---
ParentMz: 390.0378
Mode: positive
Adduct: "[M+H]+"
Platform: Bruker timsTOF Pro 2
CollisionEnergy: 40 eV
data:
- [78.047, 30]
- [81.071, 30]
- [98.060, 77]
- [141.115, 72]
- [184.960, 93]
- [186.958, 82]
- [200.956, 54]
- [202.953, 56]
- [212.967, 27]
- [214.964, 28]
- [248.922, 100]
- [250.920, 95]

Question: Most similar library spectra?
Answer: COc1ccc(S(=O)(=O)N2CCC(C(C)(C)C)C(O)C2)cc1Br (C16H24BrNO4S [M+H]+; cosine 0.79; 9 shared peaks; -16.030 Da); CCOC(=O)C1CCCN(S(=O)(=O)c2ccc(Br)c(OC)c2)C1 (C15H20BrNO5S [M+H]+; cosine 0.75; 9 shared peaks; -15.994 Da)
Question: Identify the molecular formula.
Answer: C15H20BrNO4S
Question: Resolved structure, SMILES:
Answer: c1cc(OC)c(Br)cc1S(=O)(=O)N1CCOC2CCCCC21
